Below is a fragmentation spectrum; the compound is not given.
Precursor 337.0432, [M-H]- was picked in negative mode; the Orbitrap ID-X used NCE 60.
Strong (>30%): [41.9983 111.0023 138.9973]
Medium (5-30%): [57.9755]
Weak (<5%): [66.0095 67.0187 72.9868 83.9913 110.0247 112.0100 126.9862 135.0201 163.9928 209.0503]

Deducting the [M-H]- adduct from the precursor gives 337.0432 + 1.0073 = 338.0505 Da.
Filtering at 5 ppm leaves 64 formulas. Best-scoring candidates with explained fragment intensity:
C12H16ClFN2O4S +0.4 ppm, 98%
C13H14N4O3S2 -0.8 ppm, 100%
C11H16FN2O5PS +0.9 ppm, 98%
C8H15ClN8OS2 +1.8 ppm, 97%
C10H12F2N4O5S +2.5 ppm, 100%
Fragment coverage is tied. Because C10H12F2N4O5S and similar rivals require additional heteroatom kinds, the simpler C13H14N4O3S2 is chosen (-0.8 ppm; RDBE 9).
Peak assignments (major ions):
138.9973 C5H3N2OS-, loss of C8H10N2O2S
111.0023 C4H3N2S-, loss of C9H10N2O3S
110.0247 C5H4NO2-, loss of C8H9N3OS2
57.9755 CNS-, loss of C12H13N3O3S
41.9983 CNO-, loss of C12H13N3O2S2; cyanate
Observed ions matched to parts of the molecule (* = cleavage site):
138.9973 *Nc1nc(C)c(C(*)=O)s1
111.0023 *Nc1nc(C)c(*)s1
110.0247 *NC(=O)c1ccco1
Pretty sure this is Cc1nc(NC(=S)NC(=O)c2ccco2)sc1C(=O)N(C)C - formula checks out as C13H14N4O3S2.
